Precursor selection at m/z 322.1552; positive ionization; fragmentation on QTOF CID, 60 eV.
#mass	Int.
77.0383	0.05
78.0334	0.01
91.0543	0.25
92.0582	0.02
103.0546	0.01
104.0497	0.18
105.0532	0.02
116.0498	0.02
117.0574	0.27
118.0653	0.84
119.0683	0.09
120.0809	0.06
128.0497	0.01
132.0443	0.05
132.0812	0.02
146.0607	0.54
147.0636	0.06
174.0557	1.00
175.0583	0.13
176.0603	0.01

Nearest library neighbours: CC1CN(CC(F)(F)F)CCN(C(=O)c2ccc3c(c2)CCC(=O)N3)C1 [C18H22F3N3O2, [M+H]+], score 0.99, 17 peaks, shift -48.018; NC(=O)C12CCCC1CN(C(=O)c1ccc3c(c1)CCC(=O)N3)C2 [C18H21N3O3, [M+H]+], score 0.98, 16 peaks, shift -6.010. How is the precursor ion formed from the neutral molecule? [M+H]+. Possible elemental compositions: C11H21ClFN7O (-0.3 ppm), C19H19N3O2 (+0.6 ppm), C14H20ClN7 (+3.3 ppm); 34 CHNOPSFCl formulas within 10 ppm. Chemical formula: C19H19N3O2. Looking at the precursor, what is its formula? C19H20N3O2+. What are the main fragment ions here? 174.0557 C10H8NO2+; 146.0607 C9H8NO+; 118.0653 C8H8N+; 117.0574 C8H7N+; 91.0543 C7H7+. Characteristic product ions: 91.0543 = benzyl/tropylium; 77.0383 = phenyl. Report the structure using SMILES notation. O=C1CCc2cc(C(=O)Nc3ccc4c(c3)CNCC4)ccc2N1. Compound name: 2-oxo-N-(1,2,3,4-tetrahydroisoquinolin-7-yl)-1,2,3,4-tetrahydroquinoline-6-carboxamide.
